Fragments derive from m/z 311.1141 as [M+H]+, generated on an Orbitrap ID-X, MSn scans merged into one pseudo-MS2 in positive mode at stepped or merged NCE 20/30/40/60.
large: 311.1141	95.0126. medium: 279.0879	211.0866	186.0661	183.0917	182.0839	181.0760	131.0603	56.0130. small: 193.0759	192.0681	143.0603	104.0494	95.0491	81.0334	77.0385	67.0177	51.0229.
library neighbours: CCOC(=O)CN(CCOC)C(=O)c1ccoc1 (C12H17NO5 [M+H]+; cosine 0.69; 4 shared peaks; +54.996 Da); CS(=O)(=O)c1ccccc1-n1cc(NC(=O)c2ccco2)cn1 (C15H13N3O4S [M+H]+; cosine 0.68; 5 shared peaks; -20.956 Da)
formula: C16H14N4O3
precursor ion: C16H15N4O3+
fragments: 279.0879 C15H11N4O2+; 131.0603 C8H7N2+; 77.0385 C6H5+
diagnostic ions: 77.0385 = phenyl
smiles: COCc1nc2ccccc2n1Cc1noc(-c2ccco2)n1
